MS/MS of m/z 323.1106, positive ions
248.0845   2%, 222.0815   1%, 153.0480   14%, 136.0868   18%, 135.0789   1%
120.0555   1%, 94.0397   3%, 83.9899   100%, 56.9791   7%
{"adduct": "[M+H]+", "neutral_mass": "322.1034", "formula": "C13H18N6S2", "smiles": "c1c(-c2nn3c(CSCCC)nnc3s2)n[nH]c1C(C)C", "instrument": "Orbitrap ID-X", "collision_energy": "NCE 60"}
